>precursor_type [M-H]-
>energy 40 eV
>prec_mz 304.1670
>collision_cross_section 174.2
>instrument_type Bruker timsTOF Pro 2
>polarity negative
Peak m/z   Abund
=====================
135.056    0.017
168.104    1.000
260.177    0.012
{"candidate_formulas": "C16H23N3O3 (+1.1 ppm), C10H24N7O2P (+4.5 ppm), C11H23F4N3O2 (+5.4 ppm), C13H27N3O3S (-9.9 ppm); 16 CHNOPSFCl formulas within 10 ppm", "formula": "C16H23N3O3", "smiles": "Cn1nccc1CCC(=O)N1C(C(=O)O)CC2CCCCC21"}
